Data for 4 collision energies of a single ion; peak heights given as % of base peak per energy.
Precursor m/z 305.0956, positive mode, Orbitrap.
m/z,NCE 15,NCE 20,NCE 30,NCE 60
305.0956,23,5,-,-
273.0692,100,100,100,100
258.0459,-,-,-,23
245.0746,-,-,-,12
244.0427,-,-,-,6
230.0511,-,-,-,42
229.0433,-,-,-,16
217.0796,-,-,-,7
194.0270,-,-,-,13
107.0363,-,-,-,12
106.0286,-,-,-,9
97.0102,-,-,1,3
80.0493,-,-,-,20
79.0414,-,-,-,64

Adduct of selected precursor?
[M+H]+
Proposed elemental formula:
C15H16N2O3S
In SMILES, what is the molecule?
CCc1c(C)sc(NC(=O)c2ccncc2)c1C(=O)OC
